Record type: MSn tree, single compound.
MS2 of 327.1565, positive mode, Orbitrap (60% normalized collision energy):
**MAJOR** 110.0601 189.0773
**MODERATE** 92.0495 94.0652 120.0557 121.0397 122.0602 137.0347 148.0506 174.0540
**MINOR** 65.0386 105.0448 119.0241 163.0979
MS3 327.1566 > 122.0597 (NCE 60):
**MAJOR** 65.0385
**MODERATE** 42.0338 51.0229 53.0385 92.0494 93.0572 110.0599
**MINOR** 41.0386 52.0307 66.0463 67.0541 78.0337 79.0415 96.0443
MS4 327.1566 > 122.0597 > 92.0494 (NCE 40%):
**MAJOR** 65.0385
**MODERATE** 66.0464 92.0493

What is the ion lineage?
C16H19N6O2+ -(C9H11N5O)-> C7H8NO+ -(CH2O)-> C6H6N+
1. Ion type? [M+H]+
2. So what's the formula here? C16H18N6O2
3. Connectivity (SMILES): COc1ncccc1CNC(=O)Nc1cnc2c(c1)c(C)nn2C
